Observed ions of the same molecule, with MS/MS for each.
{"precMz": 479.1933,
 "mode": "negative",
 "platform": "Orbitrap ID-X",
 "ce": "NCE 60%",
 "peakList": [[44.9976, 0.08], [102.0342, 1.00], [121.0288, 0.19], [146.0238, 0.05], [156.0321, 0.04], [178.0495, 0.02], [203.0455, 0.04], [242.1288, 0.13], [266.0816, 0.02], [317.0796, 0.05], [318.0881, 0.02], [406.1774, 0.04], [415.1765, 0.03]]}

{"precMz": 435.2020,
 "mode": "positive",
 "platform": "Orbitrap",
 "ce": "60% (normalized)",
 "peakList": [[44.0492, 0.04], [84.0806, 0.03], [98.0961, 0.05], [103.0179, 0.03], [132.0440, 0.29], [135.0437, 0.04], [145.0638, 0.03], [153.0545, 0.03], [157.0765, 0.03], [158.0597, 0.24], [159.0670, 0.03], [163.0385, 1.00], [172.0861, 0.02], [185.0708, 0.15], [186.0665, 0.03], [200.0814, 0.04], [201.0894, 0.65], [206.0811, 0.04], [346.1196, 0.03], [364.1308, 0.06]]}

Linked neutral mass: 434.1951 from 479.1933 as [M+HCOO]-; 434.1947 from 435.2020 as [M+H]+
Question: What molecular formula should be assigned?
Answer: C24H26N4O4
Question: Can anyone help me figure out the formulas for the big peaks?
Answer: from the [M+HCOO]- precursor, 406.1774 C23H24N3O4-, 242.1288 C14H16N3O-, 102.0342 C7H4N-, 44.9976 CHO2-
Question: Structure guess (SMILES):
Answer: COC(=O)c1ccc(C(=O)NCc2nn(CCN3CCCC3)c(=O)c3ccccc23)cc1
